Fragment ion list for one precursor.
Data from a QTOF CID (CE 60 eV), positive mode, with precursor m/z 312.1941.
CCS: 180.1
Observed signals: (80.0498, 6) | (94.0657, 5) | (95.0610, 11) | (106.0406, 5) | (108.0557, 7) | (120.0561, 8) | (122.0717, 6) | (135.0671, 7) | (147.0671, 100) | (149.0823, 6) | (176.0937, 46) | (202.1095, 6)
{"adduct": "[M+H]+", "formula": "C16H21N7", "name": "1-{1,6-dimethyl-1H-pyrazolo[3,4-d]pyrimidin-4-yl}-4-(1-methyl-1H-pyrazol-4-yl)piperidine", "smiles": "Cc1nc(N2CCC(c3cnn(C)c3)CC2)c2cnn(C)c2n1"}
